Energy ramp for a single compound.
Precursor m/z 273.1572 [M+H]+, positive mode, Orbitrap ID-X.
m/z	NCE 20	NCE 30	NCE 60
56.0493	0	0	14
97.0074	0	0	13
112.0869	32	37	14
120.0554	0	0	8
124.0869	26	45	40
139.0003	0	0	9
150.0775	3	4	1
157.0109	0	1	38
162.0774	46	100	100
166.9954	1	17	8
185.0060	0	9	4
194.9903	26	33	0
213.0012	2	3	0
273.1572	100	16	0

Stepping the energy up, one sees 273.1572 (C12H17N8+) lose its lead to 162.0774 (C7H8N5+).
1. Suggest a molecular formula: C12H16N8
2. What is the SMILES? Cc1cc(NCCc2nnc(C)n2C)n2ncnc2n1
